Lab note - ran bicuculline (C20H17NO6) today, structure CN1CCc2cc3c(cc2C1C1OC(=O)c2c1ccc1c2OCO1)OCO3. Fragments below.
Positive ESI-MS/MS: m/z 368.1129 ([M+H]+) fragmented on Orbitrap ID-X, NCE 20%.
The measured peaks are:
368.112 ... 100 C20H18NO6+
307.060 ... 24 C18H11O5+
190.086 ... 8 C11H12NO2+
319.060 ... 3 C19H11O5+
325.071 ... 3 C18H13O6+
